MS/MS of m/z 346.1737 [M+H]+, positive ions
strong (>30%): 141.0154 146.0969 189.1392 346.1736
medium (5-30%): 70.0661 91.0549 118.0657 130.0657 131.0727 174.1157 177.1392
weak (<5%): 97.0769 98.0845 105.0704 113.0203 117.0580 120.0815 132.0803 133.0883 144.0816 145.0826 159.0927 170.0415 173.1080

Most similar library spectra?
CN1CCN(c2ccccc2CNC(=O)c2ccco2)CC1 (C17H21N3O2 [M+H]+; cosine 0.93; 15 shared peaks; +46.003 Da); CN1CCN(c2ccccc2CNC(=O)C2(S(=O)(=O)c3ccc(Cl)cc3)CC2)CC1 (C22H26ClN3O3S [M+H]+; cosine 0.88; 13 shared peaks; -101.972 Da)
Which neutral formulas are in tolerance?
C10H24FN5O7 (+1.3 ppm), C19H21F2N3O (+3.3 ppm), C13H24ClN7O2 (-4.6 ppm), C10H25ClFN7O3 (-7.9 ppm), C13H26F3N3O2S (-9.7 ppm); 45 CHNOPSFCl formulas within 10 ppm
What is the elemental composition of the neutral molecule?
C19H21F2N3O
Give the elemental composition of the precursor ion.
C19H22F2N3O+
Rings/DBs:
10
Identified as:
2,4-difluoro-N-{[2-(4-methylpiperazin-1-yl)phenyl]methyl}benzamide
Translate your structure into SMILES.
c1(F)cc(F)ccc1C(=O)NCc1ccccc1N1CCN(C)CC1
Which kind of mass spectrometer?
Bruker timsTOF Pro 2
CE:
stepped 20/40/60 eV
CCS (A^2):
177.8
